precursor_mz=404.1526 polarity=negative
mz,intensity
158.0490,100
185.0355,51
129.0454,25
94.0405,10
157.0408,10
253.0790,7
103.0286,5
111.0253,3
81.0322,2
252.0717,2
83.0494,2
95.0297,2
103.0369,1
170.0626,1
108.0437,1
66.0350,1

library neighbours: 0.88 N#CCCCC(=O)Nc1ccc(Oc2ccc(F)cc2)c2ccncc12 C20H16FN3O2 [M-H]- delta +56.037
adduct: [M-H]-
neutral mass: 405.1601
formula: C22H20FN5O2
fragments: 253.0790 C15H10FN2O-, 185.0355 C10H5N2O2-, 157.0408 C9H5N2O-, 129.0454 C8H5N2-, 111.0253 C6H4FO-, 94.0405 C4H4N3-
smiles: O=C(CCCCc1c[nH]nn1)Nc1ccc(Oc2ccc(F)cc2)c2ccncc12
instrument: Bruker timsTOF Pro 2
collision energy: 60 eV
ccs: 203.7
